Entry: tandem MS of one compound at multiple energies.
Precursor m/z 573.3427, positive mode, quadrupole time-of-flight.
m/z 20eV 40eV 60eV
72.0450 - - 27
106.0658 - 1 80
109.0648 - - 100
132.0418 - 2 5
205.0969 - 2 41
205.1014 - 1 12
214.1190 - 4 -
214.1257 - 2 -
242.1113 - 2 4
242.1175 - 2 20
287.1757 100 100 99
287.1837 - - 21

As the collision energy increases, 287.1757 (C17H23N2O2+) gives way to 109.0648 (C7H9O+) as the dominant ion.
{"adduct": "[2M+H]+", "fragments": "287.1757 C17H23N2O2+, 109.0648 C7H9O+, 106.0658 C7H8N+, 72.0450 C3H6NO+", "formula": "C17H22N2O2", "name": "N-{4-[(dimethylcarbamoyl)methyl]phenyl}bicyclo[3.1.0]hexane-6-carboxamide", "smiles": "C1(C(=O)Nc2ccc(CC(=O)N(C)C)cc2)C2CCCC21"}
